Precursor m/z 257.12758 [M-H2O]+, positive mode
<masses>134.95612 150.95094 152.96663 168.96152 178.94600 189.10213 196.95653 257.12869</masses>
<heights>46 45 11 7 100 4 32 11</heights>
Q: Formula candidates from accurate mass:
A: C13H17N5O2 (+1.7 ppm), C10H21ClF3N3 (+3.9 ppm), C8H18ClN9 (+4.8 ppm); 8 CHNOPSFCl formulas within 5 ppm
Q: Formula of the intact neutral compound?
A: C13H17N5O2
Q: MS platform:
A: Orbitrap ID-X
Q: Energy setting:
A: NCE 20
